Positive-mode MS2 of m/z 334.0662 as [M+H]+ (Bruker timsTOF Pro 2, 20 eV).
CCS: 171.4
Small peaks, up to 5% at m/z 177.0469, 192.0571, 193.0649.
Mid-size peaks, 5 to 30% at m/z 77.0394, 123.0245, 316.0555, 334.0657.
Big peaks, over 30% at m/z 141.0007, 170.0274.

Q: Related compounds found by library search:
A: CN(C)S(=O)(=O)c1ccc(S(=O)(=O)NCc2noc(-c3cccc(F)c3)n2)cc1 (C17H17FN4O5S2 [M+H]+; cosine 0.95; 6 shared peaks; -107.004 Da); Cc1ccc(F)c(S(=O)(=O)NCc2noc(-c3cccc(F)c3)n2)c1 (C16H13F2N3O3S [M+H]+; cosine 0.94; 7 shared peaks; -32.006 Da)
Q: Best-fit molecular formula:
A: C15H12FN3O3S
Q: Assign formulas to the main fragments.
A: 316.0555 C15H11FN3O2S+; 170.0274 C7H8NO2S+; 141.0007 C6H5O2S+
Q: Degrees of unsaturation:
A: 11
Q: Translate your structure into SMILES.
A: O=S(=O)(NCc1noc(-c2cccc(F)c2)n1)c1ccccc1
